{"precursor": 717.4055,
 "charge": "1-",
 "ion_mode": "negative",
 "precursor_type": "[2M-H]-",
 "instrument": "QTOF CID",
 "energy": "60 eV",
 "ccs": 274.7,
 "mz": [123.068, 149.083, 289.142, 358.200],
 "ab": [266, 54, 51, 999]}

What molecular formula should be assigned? C17H25N7O2
Please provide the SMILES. Cc1n[nH]c(N2CCN(C(=O)c3c4c(nn3C)C(C)OC(C)C4)CC2)n1
